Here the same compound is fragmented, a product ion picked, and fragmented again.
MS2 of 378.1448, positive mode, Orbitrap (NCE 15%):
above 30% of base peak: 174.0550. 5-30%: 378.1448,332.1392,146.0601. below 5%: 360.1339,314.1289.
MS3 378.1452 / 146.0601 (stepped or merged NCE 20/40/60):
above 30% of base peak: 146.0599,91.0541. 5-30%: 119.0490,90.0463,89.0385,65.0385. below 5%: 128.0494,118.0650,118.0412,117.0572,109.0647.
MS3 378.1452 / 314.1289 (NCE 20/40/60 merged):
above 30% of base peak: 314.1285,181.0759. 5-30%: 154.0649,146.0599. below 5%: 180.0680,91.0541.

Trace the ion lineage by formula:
C21H20N3O4+, minus C12H12N2O3 gives C9H8NO+
C21H20N3O4+, minus CH4O3 gives C20H16N3O+
- Which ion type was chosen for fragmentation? [M+H]+
- Empirical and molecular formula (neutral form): C21H19N3O4
- Which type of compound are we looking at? Organic acids and derivatives > Carboxylic acids and derivatives > Amino acids, peptides, and analogues
- Can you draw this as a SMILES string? O=C(CN1Cc2ccccc2C1=O)NC(Cc1c[nH]c2ccccc12)C(=O)O
